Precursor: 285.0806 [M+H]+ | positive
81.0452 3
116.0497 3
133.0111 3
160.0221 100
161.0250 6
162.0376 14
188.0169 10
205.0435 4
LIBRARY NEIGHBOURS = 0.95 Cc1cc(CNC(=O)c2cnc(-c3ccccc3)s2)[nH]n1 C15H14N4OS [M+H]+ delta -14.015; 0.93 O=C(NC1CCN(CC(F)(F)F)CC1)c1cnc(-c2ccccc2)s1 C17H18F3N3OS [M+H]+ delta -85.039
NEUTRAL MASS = 284.0732
CANDIDATE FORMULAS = C14H12N4OS (+0.5 ppm), C15H18Cl2O (-0.5 ppm), C11H10F6N2 (-5.3 ppm), C12H17N2O2PS (-5.3 ppm); 40 CHNOPSFCl formulas within 10 ppm
FORMULA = C14H12N4OS
PRECURSOR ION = C14H13N4OS+
RDBE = 11
SMILES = O=C(NCc1cc[nH]n1)c1cnc(-c2ccccc2)s1
INSTRUMENT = Bruker timsTOF Pro 2
COLLISION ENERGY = 40 eV
CCS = 168.1
